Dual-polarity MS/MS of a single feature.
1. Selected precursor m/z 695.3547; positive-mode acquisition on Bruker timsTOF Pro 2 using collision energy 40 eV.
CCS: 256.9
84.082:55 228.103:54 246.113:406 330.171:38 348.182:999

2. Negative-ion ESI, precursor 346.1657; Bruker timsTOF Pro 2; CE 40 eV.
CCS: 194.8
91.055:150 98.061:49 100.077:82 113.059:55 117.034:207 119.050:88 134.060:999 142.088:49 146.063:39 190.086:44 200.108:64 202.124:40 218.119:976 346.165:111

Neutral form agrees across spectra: 347.1737 from 695.3547 as [2M+H]+; 347.1730 from 346.1657 as [M-H]-.
- Identify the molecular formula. C19H25NO5
- Assigned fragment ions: from the [M-H]- precursor, 218.119 C13H16NO2-; 134.060 C8H8NO-; 119.050 C8H7O-; 117.034 C8H5O-; 91.055 C7H7-
- Structure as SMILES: O=C(O)c1cccc(CC(=O)N2CCC(OCC3CCCO3)CC2)c1
